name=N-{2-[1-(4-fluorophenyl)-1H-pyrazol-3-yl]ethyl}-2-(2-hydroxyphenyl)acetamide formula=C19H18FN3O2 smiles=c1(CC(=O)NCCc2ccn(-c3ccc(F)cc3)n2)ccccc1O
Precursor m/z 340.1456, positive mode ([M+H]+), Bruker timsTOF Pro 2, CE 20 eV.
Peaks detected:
strong (>30%): 206.110
medium (5-30%): 189.083 322.136 340.146
weak (<5%): 107.050
